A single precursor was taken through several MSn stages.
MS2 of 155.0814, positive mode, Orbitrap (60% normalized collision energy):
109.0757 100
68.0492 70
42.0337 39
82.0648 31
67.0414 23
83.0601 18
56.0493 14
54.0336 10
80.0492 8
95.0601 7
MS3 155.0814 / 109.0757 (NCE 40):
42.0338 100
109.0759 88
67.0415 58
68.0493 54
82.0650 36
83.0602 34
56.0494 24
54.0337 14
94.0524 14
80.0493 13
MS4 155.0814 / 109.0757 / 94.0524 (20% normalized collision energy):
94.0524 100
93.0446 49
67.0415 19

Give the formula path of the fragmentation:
C7H11N2O2+, minus CH2O2 gives C6H9N2+, minus CH3 gives C5H6N2+
Q: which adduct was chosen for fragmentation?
[M+H]+
Give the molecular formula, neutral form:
C7H10N2O2
Can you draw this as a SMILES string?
n1(C)cc(C(C)C(=O)O)cn1
